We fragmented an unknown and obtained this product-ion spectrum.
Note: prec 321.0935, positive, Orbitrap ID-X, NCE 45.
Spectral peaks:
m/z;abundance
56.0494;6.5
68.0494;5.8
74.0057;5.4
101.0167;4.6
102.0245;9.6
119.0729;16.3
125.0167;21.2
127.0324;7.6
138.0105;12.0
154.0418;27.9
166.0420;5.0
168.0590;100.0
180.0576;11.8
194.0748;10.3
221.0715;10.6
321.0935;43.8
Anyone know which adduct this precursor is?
[M+H]+
How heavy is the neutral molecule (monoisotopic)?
320.0862
Formula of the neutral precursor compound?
C15H17ClN4S
Can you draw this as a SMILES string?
Clc1cccc(N2CCN(c3nnc(C4CC4)s3)CC2)c1
